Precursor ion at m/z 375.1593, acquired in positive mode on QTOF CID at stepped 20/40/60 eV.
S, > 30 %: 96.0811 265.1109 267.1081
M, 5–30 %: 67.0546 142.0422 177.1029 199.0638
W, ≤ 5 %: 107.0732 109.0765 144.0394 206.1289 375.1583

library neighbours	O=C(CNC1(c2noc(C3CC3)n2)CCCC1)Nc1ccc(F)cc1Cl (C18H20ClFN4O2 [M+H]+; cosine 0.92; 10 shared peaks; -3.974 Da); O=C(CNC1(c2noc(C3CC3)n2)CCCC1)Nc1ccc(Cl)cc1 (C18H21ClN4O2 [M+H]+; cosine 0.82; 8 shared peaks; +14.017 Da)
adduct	[M+H]+
candidate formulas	C19H23ClN4O2 (+2.9 ppm), C15H21F3N6S (+5.3 ppm), C14H23ClF4N4O (+6.3 ppm); 99 CHNOPSFCl formulas within 10 ppm
formula	C19H23ClN4O2
precursor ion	C19H24ClN4O2+
smiles	Cc1ccc(NC(=O)CNC2(c3noc(C4CC4)n3)CCCC2)cc1Cl
